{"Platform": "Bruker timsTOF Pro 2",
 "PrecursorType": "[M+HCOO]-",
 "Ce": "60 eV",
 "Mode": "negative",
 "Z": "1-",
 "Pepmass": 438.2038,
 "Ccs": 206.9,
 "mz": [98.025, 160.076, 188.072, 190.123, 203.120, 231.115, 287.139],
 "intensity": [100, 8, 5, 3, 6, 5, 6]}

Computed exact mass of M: 393.2052. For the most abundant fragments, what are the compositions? 287.139 C16H19N2O3-, 231.115 C13H15N2O2-, 203.120 C12H15N2O-, 190.123 C12H16NO-, 188.072 C11H10NO2-, 160.076 C10H10NO-, 98.025 C4H4NO2-. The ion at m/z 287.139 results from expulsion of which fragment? C8H9NO2. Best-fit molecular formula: C23H27N3O3. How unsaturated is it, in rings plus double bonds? 12. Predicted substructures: amide; lactam; benzene ring. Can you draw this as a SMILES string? CCC(C)NC(=O)c1cccc(CNC(=O)C2CC(=O)N(c3ccccc3)C2)c1.
